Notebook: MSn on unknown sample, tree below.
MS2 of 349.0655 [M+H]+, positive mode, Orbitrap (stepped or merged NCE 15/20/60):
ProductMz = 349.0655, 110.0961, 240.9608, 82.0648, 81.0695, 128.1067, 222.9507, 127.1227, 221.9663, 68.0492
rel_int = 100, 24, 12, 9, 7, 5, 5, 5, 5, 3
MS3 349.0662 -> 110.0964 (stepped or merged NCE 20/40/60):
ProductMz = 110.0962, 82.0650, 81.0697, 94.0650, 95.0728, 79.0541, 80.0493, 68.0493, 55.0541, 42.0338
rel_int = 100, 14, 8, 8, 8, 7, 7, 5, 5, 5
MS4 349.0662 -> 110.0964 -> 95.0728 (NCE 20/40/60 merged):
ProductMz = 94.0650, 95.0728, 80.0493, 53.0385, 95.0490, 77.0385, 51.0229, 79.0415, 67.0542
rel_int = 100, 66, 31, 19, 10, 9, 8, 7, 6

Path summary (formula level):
C15H18BrN4O+ -(C8H6BrN3O)-> C7H12N+ -(CH3)-> C6H9N+
Q: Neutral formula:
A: C15H17BrN4O
Q: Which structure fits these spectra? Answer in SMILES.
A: O=C(NC1CN2CCC1CC2)c1cc(Br)cc2[nH]cnc12
